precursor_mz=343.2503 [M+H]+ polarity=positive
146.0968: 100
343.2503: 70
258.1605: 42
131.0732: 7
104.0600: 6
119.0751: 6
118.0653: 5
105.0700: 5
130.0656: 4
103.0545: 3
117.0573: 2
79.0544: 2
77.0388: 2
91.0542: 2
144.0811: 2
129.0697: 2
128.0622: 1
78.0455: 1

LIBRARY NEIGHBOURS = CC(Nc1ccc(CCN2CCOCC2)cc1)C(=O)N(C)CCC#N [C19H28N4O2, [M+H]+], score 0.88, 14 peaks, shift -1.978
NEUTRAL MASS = 342.2420
FORMULA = C20H30N4O
SMILES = CC(Nc1ccc(CCN2CCCCC2)cc1)C(=O)N(C)CCC#N
INSTRUMENT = Bruker timsTOF Pro 2
COLLISION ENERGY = 20/40/60 eV combined
CCS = 181.2
